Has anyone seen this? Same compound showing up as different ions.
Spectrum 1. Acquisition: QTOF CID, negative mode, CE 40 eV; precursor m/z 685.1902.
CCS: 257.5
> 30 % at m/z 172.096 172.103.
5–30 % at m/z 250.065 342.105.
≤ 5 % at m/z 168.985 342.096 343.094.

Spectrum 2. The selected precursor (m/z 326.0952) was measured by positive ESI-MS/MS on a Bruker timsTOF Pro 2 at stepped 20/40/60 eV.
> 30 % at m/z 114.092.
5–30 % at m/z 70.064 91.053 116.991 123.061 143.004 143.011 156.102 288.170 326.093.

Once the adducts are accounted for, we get 343.0987 from 685.1902 as [2M-H]-, 343.0985 from 326.0952 as [M+H-H2O]+.
Suggest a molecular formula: C16H19ClFNO4
Annotate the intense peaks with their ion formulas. from the [2M-H]- precursor, 172.096 C8H14NO3-
SMILES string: O=C(O)CCN(CC1CCCO1)C(=O)Cc1c(F)cccc1Cl
